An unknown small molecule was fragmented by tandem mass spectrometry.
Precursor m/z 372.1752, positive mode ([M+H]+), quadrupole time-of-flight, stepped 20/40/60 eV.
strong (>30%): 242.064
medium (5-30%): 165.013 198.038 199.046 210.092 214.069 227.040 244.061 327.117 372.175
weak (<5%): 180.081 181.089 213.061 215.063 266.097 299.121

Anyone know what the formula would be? C20H25N3O2S
Connectivity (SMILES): CCNC(=O)CN(CC)C(=O)c1cccnc1Sc1ccc(C)c(C)c1
